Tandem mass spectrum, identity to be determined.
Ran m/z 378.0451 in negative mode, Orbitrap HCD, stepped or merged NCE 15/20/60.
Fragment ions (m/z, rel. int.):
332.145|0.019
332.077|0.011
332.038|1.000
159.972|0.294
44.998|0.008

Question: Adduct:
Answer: [M+HCOO]-
Question: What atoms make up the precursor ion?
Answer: C14H18Cl2N3O3S-
Question: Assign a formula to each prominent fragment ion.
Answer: 332.038 C13H16Cl2N3OS-
Question: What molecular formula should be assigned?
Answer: C13H17Cl2N3OS
Question: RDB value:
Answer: 6
Question: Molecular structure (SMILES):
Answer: C(CNC(=S)Nc1ccc(Cl)c(Cl)c1)N1CCOCC1
